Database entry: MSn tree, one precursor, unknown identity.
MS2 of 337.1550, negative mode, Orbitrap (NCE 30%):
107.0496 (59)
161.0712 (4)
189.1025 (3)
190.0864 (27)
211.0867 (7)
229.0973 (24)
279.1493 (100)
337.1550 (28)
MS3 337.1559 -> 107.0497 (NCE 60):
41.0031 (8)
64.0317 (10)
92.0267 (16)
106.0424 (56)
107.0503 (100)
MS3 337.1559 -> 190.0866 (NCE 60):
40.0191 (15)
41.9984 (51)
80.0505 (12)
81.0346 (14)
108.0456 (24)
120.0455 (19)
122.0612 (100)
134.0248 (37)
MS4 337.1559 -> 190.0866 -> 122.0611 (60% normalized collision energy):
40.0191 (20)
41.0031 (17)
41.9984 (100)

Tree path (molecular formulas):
C20H21N2O3- -(C13H14N2O2)-> C7H7O-
How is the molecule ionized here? [M-H]-. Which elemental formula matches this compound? C20H22N2O3. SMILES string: Cc1ccc(NC(=O)COc2ccccc2C)cc1NC(=O)C1CC1.
